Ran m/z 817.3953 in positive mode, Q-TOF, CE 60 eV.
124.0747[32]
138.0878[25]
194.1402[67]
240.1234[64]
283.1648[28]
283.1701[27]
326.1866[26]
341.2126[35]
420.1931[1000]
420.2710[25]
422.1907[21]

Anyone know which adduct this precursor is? [2M+Na]+
Suggest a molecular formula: C19H31N3O4S
Which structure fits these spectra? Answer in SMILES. Cc1ccccc1N(CC(=O)N1CCN(CC(C)(C)O)C(C)C1)S(C)(=O)=O
